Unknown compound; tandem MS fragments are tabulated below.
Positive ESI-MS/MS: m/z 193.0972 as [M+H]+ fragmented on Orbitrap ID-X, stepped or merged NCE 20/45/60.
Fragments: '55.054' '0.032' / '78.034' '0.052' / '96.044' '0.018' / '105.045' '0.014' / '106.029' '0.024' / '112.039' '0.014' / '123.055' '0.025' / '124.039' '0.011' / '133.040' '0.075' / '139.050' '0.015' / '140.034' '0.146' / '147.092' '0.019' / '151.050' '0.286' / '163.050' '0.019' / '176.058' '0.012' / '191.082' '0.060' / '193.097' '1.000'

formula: C10H12N2O2
smiles: O=C(O)c1ccc(N2CCCC2)nc1
